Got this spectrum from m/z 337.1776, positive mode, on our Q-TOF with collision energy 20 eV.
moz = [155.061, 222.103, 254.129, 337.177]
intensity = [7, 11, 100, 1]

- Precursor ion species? [M+H]+
- Formulas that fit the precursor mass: C18H20N6O (+1.4 ppm), C22H24O3 (-6.6 ppm), C9H23F3N6O4 (-8.8 ppm), C10H21FN8O4 (+9.9 ppm); 41 CHNOPSFCl formulas within 10 ppm
- Formula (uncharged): C18H20N6O
- Top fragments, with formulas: 254.129 C15H16N3O+; 222.103 C14H12N3+; 155.061 C10H7N2+
- Loss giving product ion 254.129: C3H5N3
- Output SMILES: COC1CC(c2nncn2C)N(Cc2cn3ccccc3c2C#N)C1
